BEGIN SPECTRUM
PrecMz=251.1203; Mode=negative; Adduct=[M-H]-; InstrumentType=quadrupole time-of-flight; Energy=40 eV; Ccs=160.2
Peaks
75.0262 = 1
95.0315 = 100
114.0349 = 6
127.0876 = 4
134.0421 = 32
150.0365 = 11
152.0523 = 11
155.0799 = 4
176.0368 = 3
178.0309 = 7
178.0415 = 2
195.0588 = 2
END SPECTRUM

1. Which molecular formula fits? C13H17FN2O2
2. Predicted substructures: amide; benzene ring; aryl fluoride
3. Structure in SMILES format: CC(C)(C)NC(=O)CNC(=O)c1ccc(F)cc1
